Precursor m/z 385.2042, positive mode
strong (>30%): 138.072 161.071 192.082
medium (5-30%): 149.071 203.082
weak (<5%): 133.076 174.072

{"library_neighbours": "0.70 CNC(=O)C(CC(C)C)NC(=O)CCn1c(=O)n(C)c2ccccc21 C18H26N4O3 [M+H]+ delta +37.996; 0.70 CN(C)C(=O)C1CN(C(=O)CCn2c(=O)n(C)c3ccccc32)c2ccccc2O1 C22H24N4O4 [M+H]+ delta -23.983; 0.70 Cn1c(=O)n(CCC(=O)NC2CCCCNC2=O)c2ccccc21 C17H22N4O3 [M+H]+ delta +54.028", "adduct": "[M+H]+", "formula": "C21H25FN4O2", "fragments": "203.082 C11H11N2O2+, 192.082 C11H11FNO+, 174.072 C11H9FN+, 161.071 C9H9N2O+, 149.071 C8H9N2O+, 138.072 C8H9FN+", "groups": "amide; tertiary amine; benzene ring; imidazole; aryl fluoride", "smiles": "CN(C)C(CNC(=O)CCn1c(=O)n(C)c2ccccc21)c1cccc(F)c1", "instrument": "Bruker timsTOF Pro 2", "collision_energy": "40 eV", "ccs": "187.1"}
